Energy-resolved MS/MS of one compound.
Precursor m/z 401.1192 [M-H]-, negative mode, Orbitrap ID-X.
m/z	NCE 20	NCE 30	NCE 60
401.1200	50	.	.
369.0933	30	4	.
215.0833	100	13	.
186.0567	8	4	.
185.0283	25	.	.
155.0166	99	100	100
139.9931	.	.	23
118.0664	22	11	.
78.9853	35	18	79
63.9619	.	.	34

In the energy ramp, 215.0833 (C12H11N2O2-) starts as the base peak and 155.0166 (C7H7O2S-) ends as it.
{"fragments": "369.0933 C19H17N2O4S-; 215.0833 C12H11N2O2-; 185.0283 C8H9O3S-; 155.0166 C7H7O2S-; 139.9931 C6H4O2S-; 118.0664 C8H8N-; 78.9853 CH3O2S-; 63.9619 O2S-", "formula": "C20H22N2O5S", "smiles": "COc1ccc(S(C)(=O)=O)cc1C(=O)NC1CCN(Cc2ccccc2)C1=O"}
